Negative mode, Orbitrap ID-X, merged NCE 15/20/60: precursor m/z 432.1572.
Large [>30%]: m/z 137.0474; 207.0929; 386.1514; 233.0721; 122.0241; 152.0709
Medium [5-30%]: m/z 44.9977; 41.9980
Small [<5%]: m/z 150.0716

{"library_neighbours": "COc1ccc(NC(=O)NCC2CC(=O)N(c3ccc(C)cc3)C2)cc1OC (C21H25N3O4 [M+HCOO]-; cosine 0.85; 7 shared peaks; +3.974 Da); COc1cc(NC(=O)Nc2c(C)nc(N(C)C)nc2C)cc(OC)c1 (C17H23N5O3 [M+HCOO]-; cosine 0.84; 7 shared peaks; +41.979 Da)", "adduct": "[M+HCOO]-", "formula": "C20H22FN3O4", "fragments": "386.1514 C20H21FN3O4-, 152.0709 C8H10NO2-, 137.0474 C7H7NO2-, 122.0241 C6H4NO2-, 41.9980 CNO-", "smiles": "Fc1ccc(N2CC(CNC(=O)Nc3cccc(OC)c3OC)CC2=O)cc1"}
